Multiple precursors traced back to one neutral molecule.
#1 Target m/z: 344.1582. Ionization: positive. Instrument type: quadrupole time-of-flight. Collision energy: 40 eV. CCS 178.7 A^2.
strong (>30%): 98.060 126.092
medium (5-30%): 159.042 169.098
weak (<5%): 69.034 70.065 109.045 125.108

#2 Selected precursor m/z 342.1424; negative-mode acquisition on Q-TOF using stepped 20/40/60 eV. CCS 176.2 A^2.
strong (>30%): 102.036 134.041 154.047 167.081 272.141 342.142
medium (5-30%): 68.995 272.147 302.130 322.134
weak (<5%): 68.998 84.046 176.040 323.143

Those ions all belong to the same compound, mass 343.1509 from 344.1582 as [M+H]+, 343.1497 from 342.1424 as [M-H]-.
Write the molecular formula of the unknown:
C16H20F3N3O2
Can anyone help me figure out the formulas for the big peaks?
from the [M+H]+ precursor, 169.098 C8H13N2O2+; 159.042 C8H6F3+; 126.092 C7H12NO+; 98.060 C5H8NO+; 70.065 C4H8N+
Which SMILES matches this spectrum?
O=C(NCCCN1CCCC1=O)NC(c1ccccc1)C(F)(F)F
